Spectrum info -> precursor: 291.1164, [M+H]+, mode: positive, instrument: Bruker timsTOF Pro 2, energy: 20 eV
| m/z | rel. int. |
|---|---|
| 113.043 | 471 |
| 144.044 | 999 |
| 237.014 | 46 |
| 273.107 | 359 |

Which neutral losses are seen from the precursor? H2O (water) to 273.107. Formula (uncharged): C15H18N2O2S. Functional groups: amide; alcohol; thioether; benzene ring; indole. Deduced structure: c1(C(=O)NCC2(O)CCSCC2)cc2ccccc2[nH]1.
